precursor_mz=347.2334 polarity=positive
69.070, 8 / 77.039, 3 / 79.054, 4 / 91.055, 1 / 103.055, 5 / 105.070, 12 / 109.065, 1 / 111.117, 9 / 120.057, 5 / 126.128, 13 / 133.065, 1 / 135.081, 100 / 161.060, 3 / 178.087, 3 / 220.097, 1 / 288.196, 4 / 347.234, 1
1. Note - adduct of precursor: [M+H]+
2. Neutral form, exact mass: 346.2256
3. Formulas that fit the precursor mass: C20H30N2O3 (+1.4 ppm), C15H31ClN6O (+3.9 ppm), C19H35ClO3 (-3.9 ppm), C16H26N8O (+9.1 ppm); 19 CHNOPSFCl formulas within 10 ppm
4. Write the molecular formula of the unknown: C20H30N2O3
5. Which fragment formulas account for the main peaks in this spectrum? 288.196 C18H26NO2+, 135.081 C9H11O+, 126.128 C8H16N+, 120.057 C8H8O+, 111.117 C8H15+, 105.070 C8H9+, 103.055 C8H7+, 69.070 C5H9+
6. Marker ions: 77.039 = phenyl
7. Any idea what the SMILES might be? COc1ccc(C(CC(=O)NC2CCCCCCC2)NC(C)=O)cc1
8. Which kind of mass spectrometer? Bruker timsTOF Pro 2
9. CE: 20/40/60 eV combined
10. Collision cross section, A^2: 195.2
